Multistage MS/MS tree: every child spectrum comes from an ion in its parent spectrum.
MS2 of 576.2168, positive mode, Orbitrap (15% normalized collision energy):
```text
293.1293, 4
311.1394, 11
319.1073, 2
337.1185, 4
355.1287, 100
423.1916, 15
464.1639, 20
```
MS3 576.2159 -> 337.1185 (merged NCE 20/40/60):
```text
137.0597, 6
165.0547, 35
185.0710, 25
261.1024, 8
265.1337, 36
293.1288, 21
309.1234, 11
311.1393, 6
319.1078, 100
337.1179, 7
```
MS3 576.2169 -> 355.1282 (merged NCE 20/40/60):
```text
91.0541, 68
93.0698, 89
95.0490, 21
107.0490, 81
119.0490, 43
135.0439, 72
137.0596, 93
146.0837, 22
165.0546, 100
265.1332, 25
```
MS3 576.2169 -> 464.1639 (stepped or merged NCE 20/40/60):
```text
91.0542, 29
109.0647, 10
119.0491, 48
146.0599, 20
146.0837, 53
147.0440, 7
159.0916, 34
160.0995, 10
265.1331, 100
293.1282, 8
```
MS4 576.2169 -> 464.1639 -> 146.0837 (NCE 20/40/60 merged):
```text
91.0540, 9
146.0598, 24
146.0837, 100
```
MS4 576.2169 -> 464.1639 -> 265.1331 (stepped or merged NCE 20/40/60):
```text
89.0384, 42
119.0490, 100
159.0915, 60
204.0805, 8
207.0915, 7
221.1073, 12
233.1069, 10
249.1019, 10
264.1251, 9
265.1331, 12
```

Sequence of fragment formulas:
C31H34N3O6S+ -(C12H17NO2S)-> C19H17N2O4+
C31H34N3O6S+ -(C6H8O2)-> C25H26N3O4S+ -(C16H16NO4S)-> C9H10N2+
C31H34N3O6S+ -(C6H8O2)-> C25H26N3O4S+ -(C8H9NO3S)-> C17H17N2O+
What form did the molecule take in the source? [M+H]+. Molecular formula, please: C31H33N3O6S. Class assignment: Benzenoids > Benzene and substituted derivatives > Benzenesulfonamides. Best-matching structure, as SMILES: COc1cc(C(=O)NS(=O)(=O)c2ccccc2C)ccc1Cc1cn(C)c2ccc(NC(=O)OC3CCCC3)cc12. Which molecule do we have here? zafirlukast.
